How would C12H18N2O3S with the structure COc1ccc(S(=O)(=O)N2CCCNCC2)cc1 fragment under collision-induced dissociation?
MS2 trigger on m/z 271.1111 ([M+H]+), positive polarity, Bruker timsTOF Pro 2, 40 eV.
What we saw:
77.0392	718
85.0765	103
92.0262	397
99.0922	999
107.0497	873
123.0446	529
135.0561	206
171.0117	482
